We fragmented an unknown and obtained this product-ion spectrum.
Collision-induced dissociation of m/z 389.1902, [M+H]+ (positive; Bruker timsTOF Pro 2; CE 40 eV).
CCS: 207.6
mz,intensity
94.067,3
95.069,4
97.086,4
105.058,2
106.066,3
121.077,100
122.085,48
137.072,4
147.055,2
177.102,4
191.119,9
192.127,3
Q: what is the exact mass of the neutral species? 388.1821. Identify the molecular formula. C21H28N2O3S. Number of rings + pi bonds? 9. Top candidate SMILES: CCCC(=O)Nc1cccc(NS(=O)(=O)c2ccc(CC(C)C)cc2)c1C.
